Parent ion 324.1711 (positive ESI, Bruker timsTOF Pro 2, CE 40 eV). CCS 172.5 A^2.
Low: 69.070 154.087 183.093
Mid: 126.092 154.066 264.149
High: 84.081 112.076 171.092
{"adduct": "[M+H]+", "neutral_mass": "323.1634", "formula": "C19H21N3O2", "groups": "amide, benzene ring, pyridine, piperidine", "name": "1-acetyl-N-(3-phenylpyridin-2-yl)piperidine-3-carboxamide", "smiles": "CC(=O)N1CCCC(C(=O)Nc2ncccc2-c2ccccc2)C1"}
